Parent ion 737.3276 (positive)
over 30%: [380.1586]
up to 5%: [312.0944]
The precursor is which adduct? [2M+Na]+. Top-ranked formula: C19H23N3O4. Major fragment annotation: 380.1586 C19H23N3NaO4+. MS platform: Bruker timsTOF Pro 2. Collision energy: 60 eV. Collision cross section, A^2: 281.3.
